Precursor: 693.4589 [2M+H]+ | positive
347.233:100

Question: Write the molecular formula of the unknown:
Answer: C20H30N2O3
Question: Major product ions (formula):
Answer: 347.233 C20H31N2O3+
Question: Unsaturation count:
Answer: 7
Question: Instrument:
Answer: Bruker timsTOF Pro 2
Question: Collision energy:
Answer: 20 eV
Question: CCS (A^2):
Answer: 245.6
